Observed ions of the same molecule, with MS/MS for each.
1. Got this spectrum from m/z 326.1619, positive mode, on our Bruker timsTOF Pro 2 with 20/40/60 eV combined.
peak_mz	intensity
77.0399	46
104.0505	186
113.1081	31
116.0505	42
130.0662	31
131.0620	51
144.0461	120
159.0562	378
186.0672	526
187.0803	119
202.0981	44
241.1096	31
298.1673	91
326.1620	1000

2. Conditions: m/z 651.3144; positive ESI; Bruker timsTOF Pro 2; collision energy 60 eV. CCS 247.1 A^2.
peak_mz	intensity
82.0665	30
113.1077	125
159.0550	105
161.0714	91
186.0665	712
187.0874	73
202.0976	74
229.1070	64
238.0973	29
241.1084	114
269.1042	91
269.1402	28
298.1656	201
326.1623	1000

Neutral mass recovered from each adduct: 325.1546 from 326.1619 as [M+H]+; 325.1536 from 651.3144 as [2M+H]+.
Question: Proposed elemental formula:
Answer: C17H19N5O2
Question: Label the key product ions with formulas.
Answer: from the [M+H]+ precursor, 298.1673 C16H20N5O+; 186.0672 C10H8N3O+; 144.0461 C9H6NO+; 131.0620 C8H7N2+; 104.0505 C7H6N+
Question: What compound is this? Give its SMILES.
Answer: Cc1ccc(-n2cnnc2)c(C(=O)N2CCN(C3CC3)C(=O)C2)c1
